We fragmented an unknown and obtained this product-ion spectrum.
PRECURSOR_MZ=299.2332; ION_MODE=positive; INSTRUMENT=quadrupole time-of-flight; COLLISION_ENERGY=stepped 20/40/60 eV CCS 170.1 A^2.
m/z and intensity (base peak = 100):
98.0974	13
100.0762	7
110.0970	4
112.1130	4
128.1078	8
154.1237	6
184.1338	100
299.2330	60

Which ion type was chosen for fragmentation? [M+H]+
Parent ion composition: C16H31N2O3+
Marker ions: 100.0762 = methylene-morpholinium
Based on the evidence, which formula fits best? C16H30N2O3
Which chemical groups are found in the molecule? alcohol; secondary amine; tertiary amine; morpholine
Q: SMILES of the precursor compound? CCOC1CC(NCC2(CO)COCC3(CCC3)N2C)C1
Common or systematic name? (6-{[(3-ethoxycyclobutyl)amino]methyl}-5-methyl-8-oxa-5-azaspiro[3.5]nonan-6-yl)methanol
